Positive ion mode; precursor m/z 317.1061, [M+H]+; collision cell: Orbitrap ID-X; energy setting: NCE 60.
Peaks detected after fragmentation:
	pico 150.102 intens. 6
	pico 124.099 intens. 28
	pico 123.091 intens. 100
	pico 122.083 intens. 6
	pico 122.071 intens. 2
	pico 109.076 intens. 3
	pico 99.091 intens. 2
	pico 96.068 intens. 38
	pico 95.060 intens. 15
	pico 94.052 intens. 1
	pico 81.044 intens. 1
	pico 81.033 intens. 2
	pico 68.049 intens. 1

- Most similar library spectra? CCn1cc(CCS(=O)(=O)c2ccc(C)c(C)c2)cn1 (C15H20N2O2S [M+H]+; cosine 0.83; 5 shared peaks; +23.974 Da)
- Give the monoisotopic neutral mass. 316.0994
- Formulas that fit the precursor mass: C15H16N4O2S (-1.8 ppm), C14H20O6S (+2.4 ppm), C16H17N2O3P (+3.6 ppm), C7H15ClF2N8O2 (+4.3 ppm), C9H22Cl2N6S (-4.9 ppm); 26 CHNOPSFCl formulas within 5 ppm
- Chemical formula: C15H16N4O2S
- What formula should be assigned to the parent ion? C15H17N4O2S+
- Write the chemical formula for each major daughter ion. 124.099 C7H12N2+, 123.091 C7H11N2+, 96.068 C5H8N2+
- Translate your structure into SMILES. CCn1cnc2c1CN(S(=O)(=O)c1ccc(C#N)cc1)CC2
- Record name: 4-({3-ETHYL-3H,4H,5H,6H,7H-IMIDAZO[4,5-C]PYRIDIN-5-YL}SULFONYL)BENZONITRILE
